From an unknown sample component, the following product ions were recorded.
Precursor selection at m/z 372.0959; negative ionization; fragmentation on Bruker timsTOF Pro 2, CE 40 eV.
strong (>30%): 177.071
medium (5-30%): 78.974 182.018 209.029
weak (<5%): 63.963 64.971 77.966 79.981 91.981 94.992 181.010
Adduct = [M-H]-
Formula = C16H21ClFN3O2S
Rdbe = 7
Smiles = O=S(=O)(NCCc1c[nH]c2cc(F)c(Cl)cc12)N1CCCCCC1
